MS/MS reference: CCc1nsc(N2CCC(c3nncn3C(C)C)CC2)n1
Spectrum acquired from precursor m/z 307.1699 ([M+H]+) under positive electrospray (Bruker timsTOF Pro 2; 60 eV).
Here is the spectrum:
80.051 389 C5H6N+
96.057 253 C4H6N3+
108.057 650 C5H6N3+
114.038 406
121.064 220 C6H7N3+
136.088 999 C7H10N3+
149.083 426 C7H9N4+
150.091 527 C7H10N4+
CCS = 170.0
